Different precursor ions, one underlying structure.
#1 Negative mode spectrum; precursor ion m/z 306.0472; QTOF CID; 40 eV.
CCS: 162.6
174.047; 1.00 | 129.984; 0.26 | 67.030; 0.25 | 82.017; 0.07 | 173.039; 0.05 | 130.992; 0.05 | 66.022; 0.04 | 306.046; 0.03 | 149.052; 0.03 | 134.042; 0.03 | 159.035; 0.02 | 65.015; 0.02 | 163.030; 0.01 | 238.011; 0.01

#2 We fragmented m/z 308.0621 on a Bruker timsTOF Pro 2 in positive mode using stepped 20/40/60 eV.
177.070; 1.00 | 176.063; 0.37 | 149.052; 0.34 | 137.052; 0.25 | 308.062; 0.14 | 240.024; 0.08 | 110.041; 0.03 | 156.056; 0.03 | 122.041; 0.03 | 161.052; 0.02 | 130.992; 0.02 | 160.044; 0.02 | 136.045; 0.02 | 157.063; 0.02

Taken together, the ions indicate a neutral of 307.0545 from 306.0472 as [M-H]-; 307.0548 from 308.0621 as [M+H]+.
formula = C12H10FN5O2S
fragments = from the [M-H]- precursor, 174.047 C9H5FN3-, 130.992 C3H3N2O2S-, 67.030 C3H3N2-, 66.022 C3H2N2-
smiles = O=S(=O)(Nc1cc(F)ccc1-n1cccn1)c1cn[nH]c1
